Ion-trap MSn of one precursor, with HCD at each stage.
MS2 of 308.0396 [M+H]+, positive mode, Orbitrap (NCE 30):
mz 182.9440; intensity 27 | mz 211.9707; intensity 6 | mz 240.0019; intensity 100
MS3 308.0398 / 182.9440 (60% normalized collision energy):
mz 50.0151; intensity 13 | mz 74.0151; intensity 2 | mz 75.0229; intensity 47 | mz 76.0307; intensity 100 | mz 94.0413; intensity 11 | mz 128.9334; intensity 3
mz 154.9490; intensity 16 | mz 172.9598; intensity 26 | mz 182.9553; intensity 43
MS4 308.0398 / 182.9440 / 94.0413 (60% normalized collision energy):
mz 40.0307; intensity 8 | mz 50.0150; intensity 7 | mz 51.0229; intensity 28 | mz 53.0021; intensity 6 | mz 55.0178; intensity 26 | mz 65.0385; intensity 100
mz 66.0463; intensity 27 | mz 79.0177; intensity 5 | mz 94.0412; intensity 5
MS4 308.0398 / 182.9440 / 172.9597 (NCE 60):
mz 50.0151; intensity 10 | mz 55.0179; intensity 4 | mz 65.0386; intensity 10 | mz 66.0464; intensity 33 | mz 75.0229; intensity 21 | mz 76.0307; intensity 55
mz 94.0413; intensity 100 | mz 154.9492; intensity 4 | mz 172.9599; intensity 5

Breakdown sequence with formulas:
C13H15BrN3O+, minus C6H11N3 gives C7H4BrO+
formula: C13H14BrN3O
smiles: O=C(NCCCn1ccnc1)c1cccc(Br)c1
